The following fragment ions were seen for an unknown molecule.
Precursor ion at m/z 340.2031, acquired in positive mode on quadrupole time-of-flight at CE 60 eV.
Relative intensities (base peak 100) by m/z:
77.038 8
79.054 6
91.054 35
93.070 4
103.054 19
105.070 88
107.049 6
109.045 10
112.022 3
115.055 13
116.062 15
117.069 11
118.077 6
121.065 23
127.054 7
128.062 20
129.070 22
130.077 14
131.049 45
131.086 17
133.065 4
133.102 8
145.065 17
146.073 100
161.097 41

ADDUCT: [M+H]+
FORMULA: C20H25N3O2
SMILES: O(C)c1cc(C2(C(=O)N3CCCC(n4ccnc4)C3)CC2)ccc1C
